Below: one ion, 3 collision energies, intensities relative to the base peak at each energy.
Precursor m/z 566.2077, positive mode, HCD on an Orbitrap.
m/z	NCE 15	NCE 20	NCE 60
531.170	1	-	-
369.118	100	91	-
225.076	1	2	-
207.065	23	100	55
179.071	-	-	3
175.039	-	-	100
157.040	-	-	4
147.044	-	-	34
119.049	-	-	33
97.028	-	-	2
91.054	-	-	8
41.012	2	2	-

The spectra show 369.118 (C17H21O9+) as the strongest signal at low energy, with 175.039 (C10H7O3+) taking its place at high energy.
1. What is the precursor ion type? [M+NH4]+
2. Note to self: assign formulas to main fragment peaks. 369.118 C17H21O9+; 207.065 C11H11O4+; 175.039 C10H7O3+; 147.044 C9H7O2+; 119.049 C8H7O+
3. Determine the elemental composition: C23H32O15
4. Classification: Hydroxycinnamic acids and derivatives
5. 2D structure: O1C(CO)C(O)C(OC(=O)C=Cc2cc(OC)c(O)c(OC)c2)C1(CO)OC1OC(CO)C(O)C(O)C1O
6. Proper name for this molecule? Sibiricose A6
